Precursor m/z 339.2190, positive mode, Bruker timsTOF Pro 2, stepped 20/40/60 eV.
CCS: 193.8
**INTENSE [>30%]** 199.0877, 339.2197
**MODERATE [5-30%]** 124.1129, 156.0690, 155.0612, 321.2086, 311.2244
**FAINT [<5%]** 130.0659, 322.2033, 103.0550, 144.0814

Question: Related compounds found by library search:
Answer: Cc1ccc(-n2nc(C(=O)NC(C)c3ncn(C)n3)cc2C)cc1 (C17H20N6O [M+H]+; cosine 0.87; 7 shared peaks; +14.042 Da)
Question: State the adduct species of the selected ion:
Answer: [M+H]+
Question: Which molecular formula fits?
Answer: C20H26N4O
Question: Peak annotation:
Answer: 199.0877 C12H11N2O+; 156.0690 C10H8N2+; 124.1129 C8H14N+
Question: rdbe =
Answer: 10
Question: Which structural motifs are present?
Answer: amide; secondary amine; benzene ring; piperidine; pyrazole
Question: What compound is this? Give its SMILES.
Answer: Cc1ccc(-n2nc(C(=O)NC3CC3C3CCNCC3)cc2C)cc1
